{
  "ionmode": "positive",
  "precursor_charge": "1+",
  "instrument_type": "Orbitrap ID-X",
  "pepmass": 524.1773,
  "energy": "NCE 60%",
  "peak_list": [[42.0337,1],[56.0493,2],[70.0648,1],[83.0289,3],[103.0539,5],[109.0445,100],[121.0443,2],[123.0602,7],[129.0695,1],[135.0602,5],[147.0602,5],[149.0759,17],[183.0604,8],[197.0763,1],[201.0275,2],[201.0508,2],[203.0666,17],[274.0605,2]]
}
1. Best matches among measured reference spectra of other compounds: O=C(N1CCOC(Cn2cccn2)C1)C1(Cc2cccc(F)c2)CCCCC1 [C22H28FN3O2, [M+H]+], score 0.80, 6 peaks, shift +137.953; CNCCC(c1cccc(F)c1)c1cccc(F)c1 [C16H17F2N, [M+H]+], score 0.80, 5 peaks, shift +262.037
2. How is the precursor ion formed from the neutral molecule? [M+H]+
3. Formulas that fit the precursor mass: C28H27ClF5NO (-0.2 ppm), C29H25F4N3S (-1.0 ppm), C16H31ClFN5O11 (+1.5 ppm), C29H22F5N3O (+3.3 ppm); 213 CHNOPSFCl formulas within 5 ppm
4. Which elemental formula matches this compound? C28H27ClF5NO
5. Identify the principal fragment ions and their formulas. 203.0666 C13H9F2+, 183.0604 C13H8F+, 149.0759 C10H10F+, 123.0602 C8H8F+, 109.0445 C7H6F+
6. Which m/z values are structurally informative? 109.0445 = fluorobenzyl
7. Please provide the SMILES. OC1(c2ccc(Cl)c(C(F)(F)F)c2)CCN(CCCC(c2ccc(F)cc2)c2ccc(F)cc2)CC1
8. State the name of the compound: Penfluridol
